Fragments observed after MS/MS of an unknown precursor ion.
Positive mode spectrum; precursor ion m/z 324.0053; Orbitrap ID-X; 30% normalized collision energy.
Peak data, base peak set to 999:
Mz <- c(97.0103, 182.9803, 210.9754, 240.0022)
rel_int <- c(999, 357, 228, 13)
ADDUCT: [M+H]+
FORMULA: C14H14BrNOS
SMILES: O=C(CCc1ccccc1Br)NCc1ccsc1
